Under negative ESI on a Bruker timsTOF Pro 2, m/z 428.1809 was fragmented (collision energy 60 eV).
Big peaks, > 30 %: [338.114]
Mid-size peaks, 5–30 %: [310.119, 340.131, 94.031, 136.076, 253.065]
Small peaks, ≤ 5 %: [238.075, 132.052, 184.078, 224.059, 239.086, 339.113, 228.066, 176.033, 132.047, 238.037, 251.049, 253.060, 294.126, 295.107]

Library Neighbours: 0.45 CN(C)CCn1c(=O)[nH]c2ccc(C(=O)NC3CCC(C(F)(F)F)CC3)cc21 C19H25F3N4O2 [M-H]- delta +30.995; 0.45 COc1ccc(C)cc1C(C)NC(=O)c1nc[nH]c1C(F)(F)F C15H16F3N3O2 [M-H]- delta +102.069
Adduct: [M+HCOO]-
Formula: C21H25N3O4
Fragments: 340.131 C18H18N3O4-, 338.114 C18H16N3O4-, 310.119 C17H16N3O3-, 228.066 C13H10NO3-, 184.078 C12H10NO-, 136.076 C8H10NO-, 132.047 C8H6NO-, 94.031 C5H4NO-
Smiles: C(C)(C)Oc1ccc(C(=O)Nc2ccc(C)c(C(=O)N3CCOCC3)c2)cn1
